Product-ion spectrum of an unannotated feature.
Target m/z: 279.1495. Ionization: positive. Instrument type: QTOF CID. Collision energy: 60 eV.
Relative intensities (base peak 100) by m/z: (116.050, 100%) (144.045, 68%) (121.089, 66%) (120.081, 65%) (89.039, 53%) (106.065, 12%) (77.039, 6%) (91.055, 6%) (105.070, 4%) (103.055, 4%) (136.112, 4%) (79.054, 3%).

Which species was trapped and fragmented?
[M+H]+
Which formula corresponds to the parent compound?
C18H18N2O
What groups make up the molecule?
amide, benzene ring, indole
SMILES:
Cc1cc(C)cc(N(C)C(=O)c2c[nH]c3ccccc23)c1
Which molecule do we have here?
N-(3,5-dimethylphenyl)-N-methyl-1H-indole-3-carboxamide
